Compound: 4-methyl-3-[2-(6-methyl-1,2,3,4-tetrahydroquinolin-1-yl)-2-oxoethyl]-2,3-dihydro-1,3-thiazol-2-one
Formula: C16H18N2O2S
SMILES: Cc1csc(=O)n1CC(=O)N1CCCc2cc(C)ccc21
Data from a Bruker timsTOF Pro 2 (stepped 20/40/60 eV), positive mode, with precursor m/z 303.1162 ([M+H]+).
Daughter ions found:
73.0108 26
100.0218 86 C4H6NS+
120.0812 3 C8H10N+
128.0170 90 C5H6NOS+
148.1125 4 C10H14N+
156.0121 100 C6H6NO2S+
158.0076 5
CCS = 165.0
